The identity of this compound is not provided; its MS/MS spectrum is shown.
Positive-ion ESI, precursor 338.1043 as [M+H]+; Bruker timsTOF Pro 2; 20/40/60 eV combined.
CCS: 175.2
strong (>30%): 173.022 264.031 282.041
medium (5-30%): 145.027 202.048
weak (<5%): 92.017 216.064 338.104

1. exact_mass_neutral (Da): 337.0959
2. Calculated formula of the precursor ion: C14H19F3NO3S+
3. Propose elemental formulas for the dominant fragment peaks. 282.041 C10H11F3NO3S+, 264.031 C10H9F3NO2S+, 202.048 C9H7F3NO+, 145.027 C7H4F3+, 92.017 C2H6NOS+
4. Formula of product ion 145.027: C7H4F3+
5. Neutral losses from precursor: C4H8 (butene) to 282.041
6. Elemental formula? C14H18F3NO3S
7. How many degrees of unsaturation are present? 5
8. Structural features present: amide, benzene ring, trifluoromethyl
9. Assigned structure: CC(C)(C)S(=O)(=O)CCNC(=O)c1cccc(C(F)(F)F)c1
